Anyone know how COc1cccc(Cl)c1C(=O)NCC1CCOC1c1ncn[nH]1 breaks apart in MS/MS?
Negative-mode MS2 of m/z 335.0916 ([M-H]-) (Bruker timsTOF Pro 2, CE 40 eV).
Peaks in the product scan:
108.0526:24 108.0561:26[C5H6N3-] 126.9966:100[C6H4ClO-] 193.0707:15 193.0748:4 201.0330:16 269.1067:6[C14H13N4O2-]
